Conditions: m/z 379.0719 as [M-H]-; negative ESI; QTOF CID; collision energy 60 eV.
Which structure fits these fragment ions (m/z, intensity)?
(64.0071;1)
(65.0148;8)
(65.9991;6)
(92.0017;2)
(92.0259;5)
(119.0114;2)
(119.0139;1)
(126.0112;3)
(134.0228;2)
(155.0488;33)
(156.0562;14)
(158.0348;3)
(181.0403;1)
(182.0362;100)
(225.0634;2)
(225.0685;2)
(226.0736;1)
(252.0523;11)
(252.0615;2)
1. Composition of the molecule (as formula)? C18H13ClN6O2
2. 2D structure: c1(Cl)ccc(CC(=O)Nc2ccc(-n3ncc4c(=O)[nH]cnc43)cc2)nc1
